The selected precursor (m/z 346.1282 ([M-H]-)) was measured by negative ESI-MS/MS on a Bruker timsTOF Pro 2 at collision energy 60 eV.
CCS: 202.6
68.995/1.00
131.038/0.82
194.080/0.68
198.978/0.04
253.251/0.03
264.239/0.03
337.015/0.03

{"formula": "C16H20F3NO4", "smiles": "COc1cccc(C(C(=O)O)N2CCC(OC)(C(F)(F)F)CC2)c1"}
